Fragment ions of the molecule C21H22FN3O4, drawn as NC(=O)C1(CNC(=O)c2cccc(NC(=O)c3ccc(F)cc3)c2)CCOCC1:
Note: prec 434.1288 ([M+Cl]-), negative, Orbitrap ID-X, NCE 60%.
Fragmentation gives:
>30%: 128.0715 [C6H10NO2-], 173.0354 [C9H5N2O2-], 269.0731 [C15H10FN2O2-]
5-30%: 41.9982 [CNO-], 98.0610 [C5H8NO-], 108.0453 [C6H6NO-], 110.0609 [C6H8NO-], 126.0560 [C6H8NO2-], 267.0572
